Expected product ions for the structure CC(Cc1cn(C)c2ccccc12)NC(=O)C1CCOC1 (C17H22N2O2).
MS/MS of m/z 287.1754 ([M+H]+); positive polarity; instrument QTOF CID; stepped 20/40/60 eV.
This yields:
> 91.055:2
> 115.055:3
> 129.067:2
> 130.066:9
> 131.074:15
> 144.081:12
> 156.082:14
> 157.089:32
> 172.113:100
> 287.176:2
